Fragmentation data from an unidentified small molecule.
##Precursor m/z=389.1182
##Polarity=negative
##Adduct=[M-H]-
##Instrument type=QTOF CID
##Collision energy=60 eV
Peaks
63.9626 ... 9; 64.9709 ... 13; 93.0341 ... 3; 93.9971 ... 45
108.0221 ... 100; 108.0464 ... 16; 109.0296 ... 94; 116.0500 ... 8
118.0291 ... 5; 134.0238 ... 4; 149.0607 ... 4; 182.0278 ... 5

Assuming [M-H]-, what neutral mass results? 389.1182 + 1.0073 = 390.1255 Da.
Elemental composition C19H22N2O5S (+1.4 ppm, RDBE 10), picked from 149 formulas within 10 ppm.
Fragments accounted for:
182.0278 C8H8NO2S-, loss of C11H13NO3
134.0238 C7H4NO2-, loss of C12H17NO3S
118.0291 C7H4NO-, loss of C12H17NO4S
116.0500 C8H6N-, loss of C11H15NO5S
109.0296 C6H5O2-, loss of C13H16N2O3S
108.0221 C6H4O2-, loss of C13H17N2O3S
93.9971 CH4NO2S-, loss of C18H17NO3
64.9709 HO2S-, loss of C19H20N2O3
63.9626 O2S-, loss of C19H21N2O3
Proposed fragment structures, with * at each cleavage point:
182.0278 *c1ccccc1CS(=O)(=O)NC
116.0500 *Cc1ccccc1CN*
109.0296 *Oc1ccccc1O*
108.0221 *Oc1ccccc1O*
Answer: 3-methyl-N-({2-[(methylsulfamoyl)methyl]phenyl}methyl)-2,3-dihydro-1,4-benzodioxine-2-carboxamide; C19H22N2O5S; CNS(=O)(=O)Cc1ccccc1CNC(=O)C1Oc2ccccc2OC1C
